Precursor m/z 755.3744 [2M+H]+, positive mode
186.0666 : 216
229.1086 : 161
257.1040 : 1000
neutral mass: 377.1852
formula: C21H23N5O2
precursor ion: C42H47N10O4+
fragments: 257.1040 C13H13N4O2+; 229.1086 C12H13N4O+; 186.0666 C10H8N3O+
name: N-(2,3-dimethylphenyl)-2-(N-methyl-1-{4-[(1H-1,2,4-triazol-1-yl)methyl]phenyl}formamido)acetamide
smiles: Cc1cccc(NC(=O)CN(C)C(=O)c2ccc(Cn3cncn3)cc2)c1C
instrument: Bruker timsTOF Pro 2
collision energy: 40 eV
ccs: 268.3
